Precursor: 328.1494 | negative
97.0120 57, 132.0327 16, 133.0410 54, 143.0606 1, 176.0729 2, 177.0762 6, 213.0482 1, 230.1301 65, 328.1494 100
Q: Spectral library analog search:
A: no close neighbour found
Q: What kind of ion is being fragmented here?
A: [M-H]-
Q: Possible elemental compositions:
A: C12H22F3N3O4 (+1.3 ppm), C18H23N3OS (+1.5 ppm), C19H24NO2P (+6.7 ppm), C14H29ClFNO2S (-7.5 ppm); 39 CHNOPSFCl formulas within 10 ppm
Q: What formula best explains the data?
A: C18H23N3OS
Q: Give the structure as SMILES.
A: Cc1ccc(C(=O)Nc2ccccc2NC2CCN(C)CC2)s1
Q: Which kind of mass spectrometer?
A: Bruker timsTOF Pro 2
Q: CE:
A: 20/40/60 eV combined
Q: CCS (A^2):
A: 182.9
